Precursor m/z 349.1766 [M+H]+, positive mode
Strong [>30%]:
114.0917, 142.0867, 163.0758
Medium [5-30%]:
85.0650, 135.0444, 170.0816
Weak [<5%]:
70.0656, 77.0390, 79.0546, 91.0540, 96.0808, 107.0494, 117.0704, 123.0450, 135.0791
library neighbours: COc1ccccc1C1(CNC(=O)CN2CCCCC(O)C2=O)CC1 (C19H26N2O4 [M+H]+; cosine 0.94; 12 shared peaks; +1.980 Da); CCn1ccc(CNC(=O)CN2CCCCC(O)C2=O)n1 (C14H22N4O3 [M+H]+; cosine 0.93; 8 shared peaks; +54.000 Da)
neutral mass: 348.1685
candidate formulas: C18H24N2O5 (+2.3 ppm), C16H26F2N2O2S (+2.9 ppm), C16H29FN2OS2 (-3.5 ppm), C10H27Cl2FN8 (-7.6 ppm), C22H24N2S (+9.5 ppm); 53 CHNOPSFCl formulas within 10 ppm
formula: C18H24N2O5
smiles: O=C(CN1CCCCC(O)C1=O)NCc1cccc2c1OCCCO2
name: N-[(3,4-dihydro-2H-1,5-benzodioxepin-6-yl)methyl]-2-(3-hydroxy-2-oxoazepan-1-yl)acetamide
instrument: Bruker timsTOF Pro 2
collision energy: 40 eV
ccs: 181.0
